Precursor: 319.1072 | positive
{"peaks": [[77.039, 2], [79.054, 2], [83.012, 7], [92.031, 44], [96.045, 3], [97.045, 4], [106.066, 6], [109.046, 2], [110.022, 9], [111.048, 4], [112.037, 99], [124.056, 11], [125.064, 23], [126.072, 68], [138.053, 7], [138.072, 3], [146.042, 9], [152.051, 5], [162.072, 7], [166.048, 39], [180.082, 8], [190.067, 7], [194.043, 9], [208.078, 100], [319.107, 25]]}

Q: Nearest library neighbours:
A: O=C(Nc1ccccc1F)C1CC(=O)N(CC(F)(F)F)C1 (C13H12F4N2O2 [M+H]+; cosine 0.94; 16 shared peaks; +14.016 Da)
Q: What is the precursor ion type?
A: [M+H]+
Q: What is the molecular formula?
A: C14H14F4N2O2
Q: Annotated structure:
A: Cc1ccc(F)c(NC(=O)C2CC(=O)N(CC(F)(F)F)C2)c1
Q: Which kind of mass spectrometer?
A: Bruker timsTOF Pro 2
Q: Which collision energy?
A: 20/40/60 eV combined
Q: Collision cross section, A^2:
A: 170.6
